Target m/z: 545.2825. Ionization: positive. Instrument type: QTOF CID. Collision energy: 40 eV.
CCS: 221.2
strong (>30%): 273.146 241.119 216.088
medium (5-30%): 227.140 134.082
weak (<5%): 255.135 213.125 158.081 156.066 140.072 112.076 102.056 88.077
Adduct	[2M+H]+
Formula	C12H20N2O5
Smiles	C1C(=O)N(CC)CC1C(=O)N(CCOC)CC(=O)O
